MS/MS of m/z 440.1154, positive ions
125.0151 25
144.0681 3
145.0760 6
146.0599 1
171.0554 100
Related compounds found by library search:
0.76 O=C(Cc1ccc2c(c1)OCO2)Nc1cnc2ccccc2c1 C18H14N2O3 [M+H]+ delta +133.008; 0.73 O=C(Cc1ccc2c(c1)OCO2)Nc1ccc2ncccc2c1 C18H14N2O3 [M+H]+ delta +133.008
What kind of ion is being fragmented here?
[M+H]+
Exact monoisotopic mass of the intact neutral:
439.1088
Candidate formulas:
C26H18ClN3O2 (-1.4 ppm), C11H28Cl2N7O3PS (-1.8 ppm), C15H23ClFN5O5S (-2.6 ppm), C27H13N5O2 (+2.7 ppm), C16H18F5N5O2S (-4.6 ppm); 123 CHNOPSFCl formulas within 5 ppm
Which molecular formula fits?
C26H18ClN3O2
Assign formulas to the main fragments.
171.0554 C10H7N2O+; 145.0760 C9H9N2+; 125.0151 C7H6Cl+
How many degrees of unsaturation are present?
19
Which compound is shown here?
Entasobulin
Structure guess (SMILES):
O=C(Nc1ccc2ncccc2c1)C(=O)c1cn(Cc2ccc(Cl)cc2)c2ccccc12
MS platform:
Orbitrap ID-X
Collision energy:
60% (normalized)
